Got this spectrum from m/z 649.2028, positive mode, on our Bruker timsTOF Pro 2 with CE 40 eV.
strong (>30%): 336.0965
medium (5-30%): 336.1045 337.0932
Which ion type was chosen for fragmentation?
[2M+Na]+
Assigned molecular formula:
C11H18F3N3O2S
